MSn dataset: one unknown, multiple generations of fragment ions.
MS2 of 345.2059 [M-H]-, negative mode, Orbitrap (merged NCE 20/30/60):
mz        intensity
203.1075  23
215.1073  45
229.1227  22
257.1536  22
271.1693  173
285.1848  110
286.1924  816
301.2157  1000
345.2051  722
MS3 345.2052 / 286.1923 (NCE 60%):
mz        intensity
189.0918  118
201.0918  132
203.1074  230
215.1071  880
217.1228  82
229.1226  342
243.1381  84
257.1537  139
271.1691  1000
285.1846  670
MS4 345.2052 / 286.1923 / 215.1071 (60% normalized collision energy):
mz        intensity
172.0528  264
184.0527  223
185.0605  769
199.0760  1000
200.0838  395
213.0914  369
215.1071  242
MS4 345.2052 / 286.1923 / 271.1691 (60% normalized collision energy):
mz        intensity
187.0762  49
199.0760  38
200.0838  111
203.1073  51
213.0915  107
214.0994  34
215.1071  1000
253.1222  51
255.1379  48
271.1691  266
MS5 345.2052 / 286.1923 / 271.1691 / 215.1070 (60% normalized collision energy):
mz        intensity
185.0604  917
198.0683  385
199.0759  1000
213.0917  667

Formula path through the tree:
C21H29O4-, minus C2H3O2 gives C19H26O2-, minus C5H11 gives C14H15O2-
C21H29O4-, minus C2H3O2 gives C19H26O2-, minus CH3 gives C18H23O2-, minus C4H8 gives C14H15O2-
Q: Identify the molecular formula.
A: C21H30O4
Q: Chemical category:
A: Diterpenoids
Q: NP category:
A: Terpenoids > Diterpenoids > Abietane diterpenoids
Q: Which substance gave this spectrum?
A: Methyl Carnosate
Q: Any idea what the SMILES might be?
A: COC(=O)C12CCCC(C)(C)C1CCc1cc(C(C)C)c(O)c(O)c12
Q: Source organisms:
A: Salvia officinalis, Salvia rosmarinus and 1 more
